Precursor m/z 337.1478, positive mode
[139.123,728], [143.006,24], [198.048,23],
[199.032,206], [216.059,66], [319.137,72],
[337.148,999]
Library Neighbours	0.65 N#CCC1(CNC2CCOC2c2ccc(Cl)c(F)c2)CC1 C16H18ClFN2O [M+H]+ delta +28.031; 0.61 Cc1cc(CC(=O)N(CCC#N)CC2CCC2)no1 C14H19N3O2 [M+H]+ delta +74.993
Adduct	[M+H]+
Candidate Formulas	C18H22ClFN2O (+0.2 ppm), C11H16N10O3 (-0.5 ppm), C11H21F5N4S (-0.6 ppm), C15H23ClF2N2O2 (-3.2 ppm); 27 CHNOPSFCl formulas within 5 ppm
Formula	C18H22ClFN2O
Neutral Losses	H2O (water) to 319.137
Smiles	CC1(C#N)CCC(NC2CCOC2c2ccc(Cl)c(F)c2)CC1
Instrument	Orbitrap ID-X
Collision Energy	NCE 20
